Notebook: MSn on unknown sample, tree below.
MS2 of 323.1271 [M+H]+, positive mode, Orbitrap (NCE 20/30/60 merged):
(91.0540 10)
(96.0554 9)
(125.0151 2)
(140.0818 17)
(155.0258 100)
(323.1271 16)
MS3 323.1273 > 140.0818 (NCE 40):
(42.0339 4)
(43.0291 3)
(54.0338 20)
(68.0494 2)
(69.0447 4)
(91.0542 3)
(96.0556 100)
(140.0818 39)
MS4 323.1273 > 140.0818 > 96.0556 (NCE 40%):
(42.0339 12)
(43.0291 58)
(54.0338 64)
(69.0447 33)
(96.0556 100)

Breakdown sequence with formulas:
C15H20ClN4O2+ -(C9H10ClNO)-> C6H10N3O+ -(C2H4O)-> C4H6N3+
- Elemental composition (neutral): C15H19ClN4O2
- Which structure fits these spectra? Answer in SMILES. COc1ccc(CNCc2nnc3n2CCOCC3)c(Cl)c1
